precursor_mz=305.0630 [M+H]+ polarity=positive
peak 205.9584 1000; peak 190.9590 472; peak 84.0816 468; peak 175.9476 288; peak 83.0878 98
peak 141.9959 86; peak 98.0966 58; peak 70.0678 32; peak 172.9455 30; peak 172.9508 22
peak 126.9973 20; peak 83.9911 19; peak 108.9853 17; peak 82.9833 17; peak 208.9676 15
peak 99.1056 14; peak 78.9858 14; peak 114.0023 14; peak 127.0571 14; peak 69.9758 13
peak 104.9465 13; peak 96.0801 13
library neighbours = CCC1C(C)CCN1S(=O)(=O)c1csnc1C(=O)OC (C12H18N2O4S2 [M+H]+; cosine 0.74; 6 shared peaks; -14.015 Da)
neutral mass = 304.0551
formula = C11H16N2O4S2
fragments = 205.9584 C5H4NO4S2+; 190.9590 C4H3N2O3S2+; 84.0816 C5H10N+
groups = ester; methoxy; sulfonamide
smiles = CCC1(CNS(=O)(=O)c2csnc2C(=O)OC)CC1
instrument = Bruker timsTOF Pro 2
collision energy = 40 eV
ccs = 229.6
